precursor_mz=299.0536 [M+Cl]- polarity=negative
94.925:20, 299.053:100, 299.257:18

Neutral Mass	264.0845
Candidate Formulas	C11H15ClF2N2O (+0.4 ppm), C10H16O8 (-1.2 ppm), C11H20O3S2 (-4.5 ppm); 12 CHNOPSFCl formulas within 5 ppm
Formula	C10H16O8
Instrument	Orbitrap ID-X
Collision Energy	NCE 20
